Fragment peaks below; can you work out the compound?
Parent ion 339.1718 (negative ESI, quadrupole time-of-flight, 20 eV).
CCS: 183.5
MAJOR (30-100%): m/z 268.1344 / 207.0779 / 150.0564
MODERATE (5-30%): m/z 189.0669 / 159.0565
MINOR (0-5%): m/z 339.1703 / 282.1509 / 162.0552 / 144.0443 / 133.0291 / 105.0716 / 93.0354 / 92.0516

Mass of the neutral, [M-H]- basis: 339.1718 + 1.0073 = 340.1791 Da
Accurate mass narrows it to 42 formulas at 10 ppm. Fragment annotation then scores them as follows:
C13H24N8OS -0.9 ppm, 100%
C20H24N2O3 +1.1 ppm, 100%
C16H20N8O +9.0 ppm, 100%
No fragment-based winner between C20H24N2O3 and C16H20N8O; C20H24N2O3 is assigned (+1.1 ppm, RDBE 10).
Candidate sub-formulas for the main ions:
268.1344 C17H18NO2-, loss of C3H5NO
207.0779 C10H11N2O3-, loss of C10H12
189.0669 C10H9N2O2-, loss of C10H14O
159.0565 C9H7N2O-, loss of C11H16O2
150.0564 C8H8NO2-, loss of C12H15NO
The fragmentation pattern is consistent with CNC(=O)c1ccccc1OCC(=O)NC(C)Cc1ccccc1C, formula C20H24N2O3.
Alternative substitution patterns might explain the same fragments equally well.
